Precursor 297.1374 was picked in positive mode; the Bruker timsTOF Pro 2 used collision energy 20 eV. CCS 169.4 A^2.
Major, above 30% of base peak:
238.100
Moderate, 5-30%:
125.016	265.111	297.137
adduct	[M+H]+
neutral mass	296.1292
formula	C15H21ClN2O2
fragments	265.111 C14H18ClN2O+; 238.100 C13H17ClNO+; 125.016 C7H6Cl+
neutral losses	CH4O (methanol) to 265.111
smiles	CNC(=O)C1(COC)CCCN1Cc1ccc(Cl)cc1
name	1-[(4-chlorophenyl)methyl]-2-(methoxymethyl)-N-methylpyrrolidine-2-carboxamide
